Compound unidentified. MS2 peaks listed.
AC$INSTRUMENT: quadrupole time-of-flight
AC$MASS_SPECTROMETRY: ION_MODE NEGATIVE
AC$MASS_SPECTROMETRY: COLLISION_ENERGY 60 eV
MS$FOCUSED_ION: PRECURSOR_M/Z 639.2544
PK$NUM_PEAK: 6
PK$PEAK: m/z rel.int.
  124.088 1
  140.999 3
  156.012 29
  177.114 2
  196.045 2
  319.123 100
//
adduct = [2M-H]-
formula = C15H20N4O2S
groups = sulfonamide, benzene ring
smiles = CC(C)c1nnc2n1CC(NS(=O)(=O)c1ccccc1)CC2
